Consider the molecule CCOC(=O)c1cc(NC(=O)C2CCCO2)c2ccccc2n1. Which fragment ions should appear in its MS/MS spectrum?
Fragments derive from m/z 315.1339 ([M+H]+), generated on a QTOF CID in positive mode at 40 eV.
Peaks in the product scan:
<MZ>116.0503 143.0615 144.0542 161.0721 171.0566 189.0669 195.0927 197.0721 211.0876 217.0983 223.0877 241.0983</MZ>
<rel_int>0.229 1.000 0.154 0.083 0.259 0.376 0.064 0.071 0.130 0.211 0.544 0.260</rel_int>
<annotation>"" "C9H7N2+" "" "C9H9N2O+" "C10H7N2O+" "C10H9N2O2+" "C13H11N2+" "C12H9N2O+" "C13H11N2O+" "C12H13N2O2+" "C14H11N2O+" "C14H13N2O2+"</annotation>
